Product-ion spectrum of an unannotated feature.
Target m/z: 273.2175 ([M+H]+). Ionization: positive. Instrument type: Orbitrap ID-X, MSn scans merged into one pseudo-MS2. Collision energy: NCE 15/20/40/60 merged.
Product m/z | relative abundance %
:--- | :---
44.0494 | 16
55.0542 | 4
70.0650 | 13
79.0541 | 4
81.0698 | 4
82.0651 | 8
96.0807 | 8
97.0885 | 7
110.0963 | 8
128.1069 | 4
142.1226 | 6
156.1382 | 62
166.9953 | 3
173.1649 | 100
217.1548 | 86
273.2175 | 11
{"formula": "C14H28N2O3", "groups": "primary amine, carbamate", "smiles": "CN(C(=O)OC(C)(C)C)C(CN)CC1CCCOC1"}
